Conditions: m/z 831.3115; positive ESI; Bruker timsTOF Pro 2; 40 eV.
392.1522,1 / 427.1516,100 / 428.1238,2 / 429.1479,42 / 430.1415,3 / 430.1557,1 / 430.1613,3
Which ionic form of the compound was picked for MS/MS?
[2M+Na]+
What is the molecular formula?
C20H25ClN4O3
